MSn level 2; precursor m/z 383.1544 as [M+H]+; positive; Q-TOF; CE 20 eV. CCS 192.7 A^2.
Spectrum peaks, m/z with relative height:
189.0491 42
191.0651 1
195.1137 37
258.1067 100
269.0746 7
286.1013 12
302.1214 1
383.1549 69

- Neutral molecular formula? C20H22N4O2S
- Which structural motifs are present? amide; tertiary amine; aniline nitrogen; benzene ring; pyrrolidine; furan; thiazole
- Enter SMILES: O=C(NCc1ccco1)C1CCCN1Cc1csc(Nc2ccccc2)n1
- Name: N-[(furan-2-yl)methyl]-1-{[2-(phenylamino)-1,3-thiazol-4-yl]methyl}pyrrolidine-2-carboxamide
